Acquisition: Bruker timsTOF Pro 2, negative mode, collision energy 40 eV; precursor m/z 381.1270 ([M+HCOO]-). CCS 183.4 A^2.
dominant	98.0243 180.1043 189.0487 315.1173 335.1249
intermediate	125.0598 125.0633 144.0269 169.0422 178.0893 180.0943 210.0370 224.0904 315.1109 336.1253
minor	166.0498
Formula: C14H19F3N2O4
Smiles: O=C(O)C1CCC(NC(=O)C2CC(=O)N(CC(F)(F)F)C2)CC1
Name: 4-[5-oxo-1-(2,2,2-trifluoroethyl)pyrrolidine-3-amido]cyclohexane-1-carboxylic acid
